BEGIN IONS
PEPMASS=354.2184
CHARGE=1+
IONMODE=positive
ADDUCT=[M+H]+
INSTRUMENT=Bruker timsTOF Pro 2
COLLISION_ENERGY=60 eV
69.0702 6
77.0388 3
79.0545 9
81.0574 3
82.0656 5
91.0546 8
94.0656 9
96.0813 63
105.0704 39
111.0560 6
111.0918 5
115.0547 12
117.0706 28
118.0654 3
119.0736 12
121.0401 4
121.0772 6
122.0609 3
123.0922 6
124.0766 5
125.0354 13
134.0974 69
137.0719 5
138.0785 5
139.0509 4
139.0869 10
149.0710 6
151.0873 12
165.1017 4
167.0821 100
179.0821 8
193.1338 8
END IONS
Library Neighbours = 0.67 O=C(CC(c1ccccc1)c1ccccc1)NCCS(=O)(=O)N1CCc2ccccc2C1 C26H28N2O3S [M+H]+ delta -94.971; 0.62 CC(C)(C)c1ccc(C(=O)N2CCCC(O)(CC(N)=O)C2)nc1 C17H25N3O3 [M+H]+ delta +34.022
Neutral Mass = 353.2103
Formula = C21H27N3O2
Smiles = CC(C)(CN1C(=O)N2CCCC3CC32C1=O)N1CCc2ccccc2C1
